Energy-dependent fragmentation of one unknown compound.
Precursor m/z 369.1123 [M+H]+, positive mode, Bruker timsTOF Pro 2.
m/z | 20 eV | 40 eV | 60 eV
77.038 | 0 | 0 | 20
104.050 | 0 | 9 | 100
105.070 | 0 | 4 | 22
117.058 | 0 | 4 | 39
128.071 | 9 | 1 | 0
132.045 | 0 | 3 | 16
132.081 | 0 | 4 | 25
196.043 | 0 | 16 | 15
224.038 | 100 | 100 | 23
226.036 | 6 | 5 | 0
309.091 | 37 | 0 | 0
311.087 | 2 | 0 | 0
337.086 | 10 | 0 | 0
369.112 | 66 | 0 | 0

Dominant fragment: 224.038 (C10H10NO3S+) at low energy, 104.050 (C7H6N+) at high energy.
{"fragments": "337.086 C15H17N2O5S+, 309.091 C14H17N2O4S+, 224.038 C10H10NO3S+, 196.043 C9H10NO2S+, 132.081 C9H10N+, 132.045 C8H6NO+, 117.058 C8H7N+, 104.050 C7H6N+", "formula": "C16H20N2O6S", "smiles": "COC(=O)C1CC(O)CN1C(=O)c1cccc(N2CCCS2(=O)=O)c1", "name": "methyl (2S,4S)-1-[3-(1,1-dioxo-1lambda6,2-thiazolidin-2-yl)benzoyl]-4-hydroxypyrrolidine-2-carboxylate"}
